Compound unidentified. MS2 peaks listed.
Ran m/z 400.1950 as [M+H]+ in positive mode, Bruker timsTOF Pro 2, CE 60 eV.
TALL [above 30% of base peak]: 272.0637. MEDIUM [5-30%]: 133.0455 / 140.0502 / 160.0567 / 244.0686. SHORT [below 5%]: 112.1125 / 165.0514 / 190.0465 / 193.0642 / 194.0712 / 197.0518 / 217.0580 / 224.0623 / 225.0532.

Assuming [M+H]+, what neutral mass results? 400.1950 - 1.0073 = 399.1877 Da.
Formula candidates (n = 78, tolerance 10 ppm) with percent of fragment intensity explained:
C21H23F2N5O +1.6 ppm, 100%
C14H31FN5O3PS +2.0 ppm, 83%
C15H33N3O5S2 +3.9 ppm, 81%
C24H22FN5 +4.5 ppm, 94%
C17H30N5O2PS +4.9 ppm, 95%
C21H23F2N5O is favoured by the fragmentation data (+1.6 ppm; RDBE 12).
Subformula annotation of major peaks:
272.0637 C14H8F2N3O+, loss of C7H16N2
244.0686 C13H8F2N3+, loss of C8H16N2O
224.0623 C13H7FN3+, loss of C8H17FN2O
112.1125 C7H14N+, loss of C14H10F2N4O
Q: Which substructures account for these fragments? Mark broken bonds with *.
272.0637 *C(=O)c1cnn2c(C(F)F)cc(-c3ccccc3)nc12
244.0686 *c1cnn2c(C(F)F)cc(-c3ccccc3)nc12
112.1125 *CCC1CCNCC1
The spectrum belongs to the C21H23F2N5O compound C(CC1CCNCC1)NC(=O)c1cnn2c(C(F)F)cc(-c3ccccc3)nc12.
